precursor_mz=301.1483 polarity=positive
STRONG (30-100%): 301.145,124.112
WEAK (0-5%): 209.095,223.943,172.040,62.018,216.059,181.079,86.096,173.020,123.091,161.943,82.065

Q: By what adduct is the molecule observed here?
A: [M+H]+
Q: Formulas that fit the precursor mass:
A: C16H20N4S (+0.5 ppm), C11H23F2N2O3P (-1.4 ppm), C13H18F2N4O2 (+4.1 ppm); 15 CHNOPSFCl formulas within 5 ppm
Q: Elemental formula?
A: C16H20N4S
Q: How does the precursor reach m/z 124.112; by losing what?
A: C8H7N3S
Q: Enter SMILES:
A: CC1CC(Nc2nc(-c3ccccc3)ns2)CN1C1CC1
Q: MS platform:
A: Orbitrap ID-X
Q: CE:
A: NCE 20%
